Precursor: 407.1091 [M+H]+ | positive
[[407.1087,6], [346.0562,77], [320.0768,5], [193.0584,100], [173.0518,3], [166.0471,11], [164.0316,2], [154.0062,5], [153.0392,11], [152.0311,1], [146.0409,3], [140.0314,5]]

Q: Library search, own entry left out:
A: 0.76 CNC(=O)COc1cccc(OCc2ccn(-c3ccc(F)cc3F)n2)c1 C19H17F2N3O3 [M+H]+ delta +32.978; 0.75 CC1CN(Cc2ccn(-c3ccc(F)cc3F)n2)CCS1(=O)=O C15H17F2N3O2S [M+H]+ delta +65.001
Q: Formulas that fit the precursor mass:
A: C19H17ClF2N4O2 (+2.5 ppm), C9H24Cl2N10S2 (+3.5 ppm), C18H19ClN4O5 (-6.3 ppm); 212 CHNOPSFCl formulas within 10 ppm
Q: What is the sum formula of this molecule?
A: C19H17ClF2N4O2
Q: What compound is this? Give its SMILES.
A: O=C(NCCO)c1ccc(NCc2ccn(-c3ccc(F)cc3F)n2)cc1Cl
Q: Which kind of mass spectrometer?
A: Bruker timsTOF Pro 2
Q: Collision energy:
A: 20/40/60 eV combined
Q: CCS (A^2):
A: 201.6
